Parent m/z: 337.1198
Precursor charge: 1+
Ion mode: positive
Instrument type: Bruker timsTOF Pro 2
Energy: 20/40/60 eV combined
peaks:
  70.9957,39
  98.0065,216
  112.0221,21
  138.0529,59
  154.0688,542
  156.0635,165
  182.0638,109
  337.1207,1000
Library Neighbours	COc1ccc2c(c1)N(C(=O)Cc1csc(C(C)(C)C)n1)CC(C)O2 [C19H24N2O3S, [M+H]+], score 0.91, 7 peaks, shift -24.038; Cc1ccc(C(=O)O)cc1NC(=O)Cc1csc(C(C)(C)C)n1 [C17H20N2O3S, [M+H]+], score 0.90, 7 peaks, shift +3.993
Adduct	[M+H]+
Candidate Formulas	C8H19ClF2N6O4 (+0.3 ppm), C14H19F3N2O2S (+1.8 ppm), C14H22FO6P (-3.8 ppm), C9H22F2N4O3S2 (+7.1 ppm), C13H17N6O3P (+7.6 ppm); 80 CHNOPSFCl formulas within 10 ppm
Formula	C14H19F3N2O2S
Fragments	182.0638 C9H12NOS+, 156.0635 C5H9F3NO+, 154.0688 C8H12NS+, 138.0529 C5H7F3N+
Groups	amide; alcohol; pyrrolidine; thiazole; trifluoromethyl
Smiles	CC(C)(C)c1nc(CC(=O)N2CCC(O)(C(F)(F)F)C2)cs1
